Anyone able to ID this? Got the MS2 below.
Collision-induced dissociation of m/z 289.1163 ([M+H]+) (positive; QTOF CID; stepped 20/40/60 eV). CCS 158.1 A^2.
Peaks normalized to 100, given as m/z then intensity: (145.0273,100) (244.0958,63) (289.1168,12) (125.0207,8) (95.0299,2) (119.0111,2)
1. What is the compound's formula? C13H15F3N2O2
2. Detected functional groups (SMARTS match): amide, tertiary amine, benzene ring, morpholine, aryl fluoride
3. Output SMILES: c1c(F)c(F)cc(CN2CCOC(C)C2C(N)=O)c1F
